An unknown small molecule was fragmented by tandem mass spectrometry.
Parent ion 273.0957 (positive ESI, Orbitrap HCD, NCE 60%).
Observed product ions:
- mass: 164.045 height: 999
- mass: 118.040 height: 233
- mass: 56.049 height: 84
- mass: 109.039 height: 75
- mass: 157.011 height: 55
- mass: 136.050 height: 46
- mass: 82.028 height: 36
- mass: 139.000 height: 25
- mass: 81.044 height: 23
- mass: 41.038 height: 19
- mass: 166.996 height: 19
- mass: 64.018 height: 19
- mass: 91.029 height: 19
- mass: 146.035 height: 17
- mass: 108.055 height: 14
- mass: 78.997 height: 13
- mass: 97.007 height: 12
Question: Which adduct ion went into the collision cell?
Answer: [M+H]+
Question: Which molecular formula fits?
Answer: C11H11F3N4O
Question: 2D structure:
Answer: CCN(CC(F)(F)F)C(=O)c1cn2cccnc2n1
